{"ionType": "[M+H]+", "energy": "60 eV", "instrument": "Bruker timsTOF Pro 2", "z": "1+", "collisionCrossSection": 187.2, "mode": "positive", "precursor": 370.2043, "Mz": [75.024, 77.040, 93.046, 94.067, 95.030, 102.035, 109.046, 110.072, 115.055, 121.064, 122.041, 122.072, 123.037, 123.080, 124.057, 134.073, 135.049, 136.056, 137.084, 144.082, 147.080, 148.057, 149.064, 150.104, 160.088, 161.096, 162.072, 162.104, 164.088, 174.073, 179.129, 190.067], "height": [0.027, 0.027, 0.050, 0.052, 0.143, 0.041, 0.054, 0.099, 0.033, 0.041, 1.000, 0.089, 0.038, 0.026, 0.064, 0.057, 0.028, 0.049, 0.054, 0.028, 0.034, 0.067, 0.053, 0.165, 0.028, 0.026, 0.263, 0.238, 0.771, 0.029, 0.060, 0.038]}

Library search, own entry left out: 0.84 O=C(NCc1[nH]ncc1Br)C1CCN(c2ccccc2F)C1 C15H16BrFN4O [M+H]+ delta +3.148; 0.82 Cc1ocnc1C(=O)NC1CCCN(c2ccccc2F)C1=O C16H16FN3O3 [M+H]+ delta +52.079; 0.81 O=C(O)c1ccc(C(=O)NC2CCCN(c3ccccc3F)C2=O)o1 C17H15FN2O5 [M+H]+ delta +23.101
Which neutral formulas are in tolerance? C20H24FN5O (+1.4 ppm), C15H30F2N3O3P (-6.1 ppm), C20H29F2NOS (+8.8 ppm); 42 CHNOPSFCl formulas within 10 ppm
Anyone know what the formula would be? C20H24FN5O
Assign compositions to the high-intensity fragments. 179.129 C9H15N4+, 164.088 C10H11FN+, 162.072 C10H9FN+, 148.057 C9H7FN+, 124.057 C7H7FN+, 122.041 C7H5FN+, 110.072 C5H8N3+, 95.030 C6H4F+
Do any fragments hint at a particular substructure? 109.046 = fluorobenzyl
Structure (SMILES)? O=C(NCc1nnc(C2CC2)n1C1CC1)C1CCN(c2ccccc2F)C1
